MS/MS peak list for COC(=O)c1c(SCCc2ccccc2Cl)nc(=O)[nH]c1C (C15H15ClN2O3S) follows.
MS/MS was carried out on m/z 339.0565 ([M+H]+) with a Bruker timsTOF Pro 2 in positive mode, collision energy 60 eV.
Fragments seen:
77.0386 (65, C6H5+), 102.0465 (7, C8H6+), 103.0544 (100, C8H7+), 139.0312 (7, C8H8Cl+)
CCS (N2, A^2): 169.3
